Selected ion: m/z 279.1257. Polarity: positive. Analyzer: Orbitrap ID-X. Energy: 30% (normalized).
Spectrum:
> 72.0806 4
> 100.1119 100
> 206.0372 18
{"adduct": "[M+H]+", "formula": "C15H19ClN2O", "groups": "tertiary amine, benzene ring, pyridine, aryl chloride", "smiles": "CCN(CC)CCOc1ccc(Cl)c2cccnc12"}
